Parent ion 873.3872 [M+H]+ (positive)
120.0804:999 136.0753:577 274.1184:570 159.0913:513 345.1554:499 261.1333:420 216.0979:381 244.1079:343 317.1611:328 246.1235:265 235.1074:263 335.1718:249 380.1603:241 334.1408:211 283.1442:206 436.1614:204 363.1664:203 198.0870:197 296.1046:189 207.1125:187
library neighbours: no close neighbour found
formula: C42H52N10O11
diagnostic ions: 159.0913 = tryptophan immonium; 136.0753 = tyrosine immonium; 120.0804 = phenylalanine immonium
name: Leucokinin VIII
smiles: O=C(NC(CO)C(=O)NC(Cc1c[nH]c2ccccc12)C(=O)NCC(N)=O)C(Cc1ccc(O)cc1)NC(=O)C(Cc1ccccc1)NC(=O)C(CO)NC(=O)C(C)NC(=O)CN
instrument: Orbitrap ID-X
collision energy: NCE 30%
